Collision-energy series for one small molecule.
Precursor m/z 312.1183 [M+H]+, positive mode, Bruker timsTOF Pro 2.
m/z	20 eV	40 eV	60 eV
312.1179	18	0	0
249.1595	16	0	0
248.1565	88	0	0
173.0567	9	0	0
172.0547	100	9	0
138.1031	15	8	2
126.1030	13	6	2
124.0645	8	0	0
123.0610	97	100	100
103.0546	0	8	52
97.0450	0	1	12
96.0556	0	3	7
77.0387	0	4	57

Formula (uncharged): C14H18FN3O2S. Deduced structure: CCCc1cc(NS(=O)(=O)Cc2ccc(C)c(F)c2)n[nH]1.
